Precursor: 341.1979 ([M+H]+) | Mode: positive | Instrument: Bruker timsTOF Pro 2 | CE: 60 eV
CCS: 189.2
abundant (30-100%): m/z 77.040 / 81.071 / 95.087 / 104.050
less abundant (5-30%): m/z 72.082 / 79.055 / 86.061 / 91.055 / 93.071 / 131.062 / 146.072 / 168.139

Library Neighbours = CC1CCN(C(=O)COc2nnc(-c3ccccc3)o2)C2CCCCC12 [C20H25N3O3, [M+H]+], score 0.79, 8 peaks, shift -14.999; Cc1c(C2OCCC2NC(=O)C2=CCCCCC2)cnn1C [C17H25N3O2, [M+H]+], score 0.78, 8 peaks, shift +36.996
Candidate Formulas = C14H27F3N4S (-0.7 ppm), C19H24N4O2 (+2.1 ppm), C13H26F2N4O4 (-4.7 ppm), C19H29FO2S (+10.0 ppm); 39 CHNOPSFCl formulas within 10 ppm
Formula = C19H24N4O2
Diagnostic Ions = 77.040 = phenyl
Smiles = n1cn(CC(=O)N2CCOCC3(CCCC3)C2)nc1-c1ccccc1
Name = 1-{7-oxa-10-azaspiro[4.6]undecan-10-yl}-2-(3-phenyl-1H-1,2,4-triazol-1-yl)ethan-1-one
